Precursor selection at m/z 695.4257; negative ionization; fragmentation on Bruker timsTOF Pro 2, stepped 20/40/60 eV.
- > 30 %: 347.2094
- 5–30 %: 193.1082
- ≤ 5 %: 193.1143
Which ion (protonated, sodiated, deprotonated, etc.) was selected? [2M-H]-. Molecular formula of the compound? C18H28N4O3. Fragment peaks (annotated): 347.2094 C18H27N4O3-.
